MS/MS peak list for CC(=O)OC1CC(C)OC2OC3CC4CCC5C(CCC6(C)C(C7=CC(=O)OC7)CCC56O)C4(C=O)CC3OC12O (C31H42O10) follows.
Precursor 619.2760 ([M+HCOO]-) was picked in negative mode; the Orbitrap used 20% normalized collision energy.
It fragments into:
| Mass | Relative | assignment |
| ---: | ---: | ---: |
| 169.0505 | 999 | C8H9O4- |
| 127.0399 | 294 | C6H7O3- |
| 403.2126 | 31 | C23H31O6- |
